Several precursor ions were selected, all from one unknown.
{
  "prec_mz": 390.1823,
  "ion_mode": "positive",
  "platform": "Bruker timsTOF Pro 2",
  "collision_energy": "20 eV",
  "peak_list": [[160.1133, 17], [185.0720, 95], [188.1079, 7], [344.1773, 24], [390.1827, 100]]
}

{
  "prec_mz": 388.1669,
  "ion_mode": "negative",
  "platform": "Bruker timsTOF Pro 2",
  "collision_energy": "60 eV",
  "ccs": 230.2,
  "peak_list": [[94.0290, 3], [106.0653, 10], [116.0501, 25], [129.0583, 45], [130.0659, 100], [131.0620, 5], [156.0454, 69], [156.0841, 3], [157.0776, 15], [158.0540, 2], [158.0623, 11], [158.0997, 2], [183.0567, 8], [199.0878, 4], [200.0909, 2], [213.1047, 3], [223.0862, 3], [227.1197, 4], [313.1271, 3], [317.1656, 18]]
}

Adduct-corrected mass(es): 389.1750 from 390.1823 as [M+H]+; 389.1742 from 388.1669 as [M-H]-.
Assigned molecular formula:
C23H23N3O3
Which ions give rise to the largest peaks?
from the [M+H]+ precursor, 344.1773 C22H22N3O+; 188.1079 C12H14NO+; 185.0720 C11H9N2O+; 160.1133 C11H14N+
Write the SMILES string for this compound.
N1(C(=O)c2cnn(-c3ccccc3C)c2)CCC(C(=O)O)(c2ccccc2)CC1
